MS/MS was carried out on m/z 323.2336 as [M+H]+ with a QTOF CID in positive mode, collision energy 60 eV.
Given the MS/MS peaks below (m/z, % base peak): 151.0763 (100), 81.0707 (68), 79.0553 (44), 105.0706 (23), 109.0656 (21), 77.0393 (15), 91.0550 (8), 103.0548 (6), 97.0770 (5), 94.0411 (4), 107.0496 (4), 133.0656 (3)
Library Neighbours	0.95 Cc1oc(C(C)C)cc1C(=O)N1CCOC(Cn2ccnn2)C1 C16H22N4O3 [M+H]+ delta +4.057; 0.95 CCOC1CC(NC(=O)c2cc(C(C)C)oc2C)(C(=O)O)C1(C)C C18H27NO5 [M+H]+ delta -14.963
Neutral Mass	322.2256
Formula	C18H30N2O3
Groups	amide, alcohol, tertiary amine, piperazine, furan
Smiles	Cc1oc(C(C)C)cc1C(=O)N1CCN(CC(C)(C)O)CC1C
